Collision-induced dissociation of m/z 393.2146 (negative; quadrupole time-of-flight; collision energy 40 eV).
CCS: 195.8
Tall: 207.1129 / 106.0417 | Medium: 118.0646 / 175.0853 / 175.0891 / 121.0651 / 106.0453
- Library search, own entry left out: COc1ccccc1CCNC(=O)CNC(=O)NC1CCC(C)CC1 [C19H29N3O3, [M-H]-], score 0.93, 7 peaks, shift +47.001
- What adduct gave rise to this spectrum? [M+HCOO]-
- From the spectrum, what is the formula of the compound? C18H28N4O3
- Index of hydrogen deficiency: 7
- What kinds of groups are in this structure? amide; methoxy; primary amine; urea; benzene ring
- Elucidated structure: COc1ccccc1CCNC(=O)CNC(=O)NC1CCC(N)CC1
